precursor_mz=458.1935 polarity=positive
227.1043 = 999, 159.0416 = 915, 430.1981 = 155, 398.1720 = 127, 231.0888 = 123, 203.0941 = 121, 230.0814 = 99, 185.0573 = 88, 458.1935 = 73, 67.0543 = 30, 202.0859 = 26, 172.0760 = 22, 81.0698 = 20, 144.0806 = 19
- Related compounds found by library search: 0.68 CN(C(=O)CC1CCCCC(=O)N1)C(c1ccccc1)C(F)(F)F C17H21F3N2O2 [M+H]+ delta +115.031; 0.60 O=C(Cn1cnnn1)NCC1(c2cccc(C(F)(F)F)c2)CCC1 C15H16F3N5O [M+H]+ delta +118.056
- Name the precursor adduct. [M+H]+
- what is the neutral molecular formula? C26H26F3NO3
- Give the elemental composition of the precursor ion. C26H27F3NO3+
- Enter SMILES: O=C(O)CC1CCc2c1[nH]c1ccc(OCc3ccc(C4CCCC4)c(C(F)(F)F)c3)cc21
- Name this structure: Etrasimod
- MS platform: Orbitrap ID-X
- CE: NCE 30
